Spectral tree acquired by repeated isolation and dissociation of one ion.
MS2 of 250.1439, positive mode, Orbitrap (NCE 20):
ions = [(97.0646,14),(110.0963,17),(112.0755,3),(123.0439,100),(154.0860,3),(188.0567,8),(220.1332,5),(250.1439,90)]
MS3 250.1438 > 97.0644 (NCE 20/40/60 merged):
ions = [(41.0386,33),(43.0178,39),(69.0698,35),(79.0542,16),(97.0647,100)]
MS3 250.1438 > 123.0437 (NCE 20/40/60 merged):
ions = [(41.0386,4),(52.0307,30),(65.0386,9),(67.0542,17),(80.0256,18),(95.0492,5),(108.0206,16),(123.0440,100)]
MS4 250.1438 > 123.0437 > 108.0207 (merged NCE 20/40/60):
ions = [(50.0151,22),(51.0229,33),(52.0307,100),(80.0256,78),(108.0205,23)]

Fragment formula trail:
C14H20NO3+ -(C8H11NO2)-> C6H9O+
C14H20NO3+ -(C7H13NO)-> C7H7O2+ -(CH3)-> C6H4O2+
1. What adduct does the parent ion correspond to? [M+H-H2O]+
2. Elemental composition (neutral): C14H21NO4
3. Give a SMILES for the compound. C(N(C)C(=O)c1ccoc1CC)C1(O)CCOCC1
